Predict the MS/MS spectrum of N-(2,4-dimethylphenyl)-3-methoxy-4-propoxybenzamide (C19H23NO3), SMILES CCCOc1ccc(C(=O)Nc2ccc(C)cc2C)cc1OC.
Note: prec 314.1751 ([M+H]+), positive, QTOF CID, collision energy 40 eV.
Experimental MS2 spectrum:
strong (>30%): 151.040 [C8H7O3+]
medium (5-30%): 193.086 [C11H13O3+] 123.045 [C7H7O2+] 120.081 [C8H10N+] 110.037
weak (<5%): 125.060 [C7H9O2+] 105.070 [C8H9+] 93.034 [C6H5O+]
Collision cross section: 183.3
